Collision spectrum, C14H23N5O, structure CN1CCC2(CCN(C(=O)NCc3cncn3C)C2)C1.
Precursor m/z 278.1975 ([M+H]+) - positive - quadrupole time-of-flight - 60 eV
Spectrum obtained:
above 30% of base peak | 95.0603 [C5H7N2+], 138.0660 [C6H8N3O+]
5-30% | 82.0654 [C5H8N+], 83.0601 [C4H7N2+]
below 5% | 68.0491 [C4H6N+], 70.0284 [C3H4NO+], 77.0374 [C6H5+], 79.0548 [C6H7+], 119.0257 [C6H3N2O+], 124.1138 [C8H14N+]
CCS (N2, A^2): 173.0
